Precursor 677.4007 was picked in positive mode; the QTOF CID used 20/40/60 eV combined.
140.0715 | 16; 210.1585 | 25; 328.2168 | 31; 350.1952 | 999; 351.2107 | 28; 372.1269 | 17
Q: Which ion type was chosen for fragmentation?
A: [2M+Na]+
Q: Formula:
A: C18H25N5O
Q: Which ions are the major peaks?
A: 350.1952 C18H25N5NaO+
Q: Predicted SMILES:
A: CN1CCCC2(CCN(C(=O)NCc3cnn4ccccc34)C2)C1
